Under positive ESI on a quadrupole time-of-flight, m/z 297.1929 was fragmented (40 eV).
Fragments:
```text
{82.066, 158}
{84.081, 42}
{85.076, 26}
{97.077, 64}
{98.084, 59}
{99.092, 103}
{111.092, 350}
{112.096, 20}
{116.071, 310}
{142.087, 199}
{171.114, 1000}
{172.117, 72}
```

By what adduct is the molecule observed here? [M+H]+. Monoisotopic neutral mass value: 296.1848. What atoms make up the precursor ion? C14H25N4O3+. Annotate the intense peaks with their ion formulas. 171.114 C8H15N2O2+, 116.071 C5H10NO2+, 111.092 C6H11N2+. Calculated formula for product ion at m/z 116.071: C5H10NO2+. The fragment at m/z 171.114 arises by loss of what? C6H10N2O. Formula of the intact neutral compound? C14H24N4O3. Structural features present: amide; methoxy; tertiary amine; piperazine. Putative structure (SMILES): COCC(=O)N1CCN(Cc2nnc(C(C)(C)C)o2)CC1.
